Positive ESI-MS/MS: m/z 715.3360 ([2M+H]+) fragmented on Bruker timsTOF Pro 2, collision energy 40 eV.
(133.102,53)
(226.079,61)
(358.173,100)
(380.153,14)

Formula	C20H21F2N3O
Smiles	c12cc(C(=O)NC(C)c3ccc(CC)cc3)ccc1n(C)c(C(F)F)n2
